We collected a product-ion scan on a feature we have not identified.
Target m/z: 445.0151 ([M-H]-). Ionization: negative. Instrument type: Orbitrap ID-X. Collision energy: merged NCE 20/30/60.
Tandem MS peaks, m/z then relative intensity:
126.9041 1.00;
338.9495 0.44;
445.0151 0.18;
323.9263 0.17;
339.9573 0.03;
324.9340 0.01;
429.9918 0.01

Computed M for [M-H]-: 445.0151 + 1.0073 = 446.0224
The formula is C18H15IN4O2 (-3.6 ppm, RDBE 13).
Annotated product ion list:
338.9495 C11H6IN3O2-, loss of C7H8N
323.9263 C10H3IN3O2-, loss of C8H11N
126.9041 I-, loss of C18H14N4O2; iodide
Cleaved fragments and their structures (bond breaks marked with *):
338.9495 *n1c(=O)[nH]c2cnc3cc(I)c(OC)cc3c21
323.9263 *Oc1cc2c(cc1I)ncc1[nH]c(=O)n(*)c12
Formula C18H15IN4O2 - structure COc1cc2c(cc1I)ncc1[nH]c(=O)n(C(C)c3ccccn3)c12.
